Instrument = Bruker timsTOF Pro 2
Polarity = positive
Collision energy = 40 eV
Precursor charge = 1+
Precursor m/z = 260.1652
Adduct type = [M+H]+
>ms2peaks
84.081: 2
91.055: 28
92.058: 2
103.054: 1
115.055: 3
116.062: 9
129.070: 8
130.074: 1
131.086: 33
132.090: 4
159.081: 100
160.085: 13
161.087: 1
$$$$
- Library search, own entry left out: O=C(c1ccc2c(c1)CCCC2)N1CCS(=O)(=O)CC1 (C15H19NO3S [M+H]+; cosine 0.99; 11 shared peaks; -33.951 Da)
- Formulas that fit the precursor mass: C13H22FNO3 (-1.7 ppm), C16H21NO2 (+2.7 ppm), C9H18FN7O (+8.6 ppm); 7 CHNOPSFCl formulas within 10 ppm
- Formula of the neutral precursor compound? C16H21NO2
- Which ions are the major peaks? 159.081 C11H11O+, 131.086 C10H11+, 129.070 C10H9+, 116.062 C9H8+, 91.055 C7H7+
- Best-matching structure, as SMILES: O=C(c1ccc2c(c1)CCCC2)N1CCCC1CO
